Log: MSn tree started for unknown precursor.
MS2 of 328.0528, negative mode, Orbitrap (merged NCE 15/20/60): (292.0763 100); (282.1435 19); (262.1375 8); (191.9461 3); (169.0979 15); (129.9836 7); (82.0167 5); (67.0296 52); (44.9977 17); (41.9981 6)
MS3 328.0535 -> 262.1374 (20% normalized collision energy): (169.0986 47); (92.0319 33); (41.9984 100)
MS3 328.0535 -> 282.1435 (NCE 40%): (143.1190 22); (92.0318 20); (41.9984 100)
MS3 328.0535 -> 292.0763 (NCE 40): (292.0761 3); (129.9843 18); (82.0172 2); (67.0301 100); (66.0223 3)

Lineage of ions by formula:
C13H15ClN3O3S- -(ClH)-> C13H14N3O3S-
Which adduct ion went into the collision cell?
[M+Cl]-
Based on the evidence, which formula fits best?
C13H15N3O3S
Proposed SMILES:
COc1cccc2c1CCC2NS(=O)(=O)c1cn[nH]c1
